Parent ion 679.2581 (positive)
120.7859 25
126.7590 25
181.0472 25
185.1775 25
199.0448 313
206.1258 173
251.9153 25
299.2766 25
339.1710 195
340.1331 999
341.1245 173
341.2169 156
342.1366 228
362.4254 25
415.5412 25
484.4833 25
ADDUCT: [2M+H]+
NEUTRAL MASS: 339.1253
FORMULA: C15H21N3O4S
GROUPS: methoxy; sulfonamide; benzene ring
SMILES: CC(C)(C)c1nnc(NS(=O)(=O)c2cc(C)c(OC)c(C)c2)o1
INSTRUMENT: Bruker timsTOF Pro 2
COLLISION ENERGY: 40 eV
CCS: 251.7
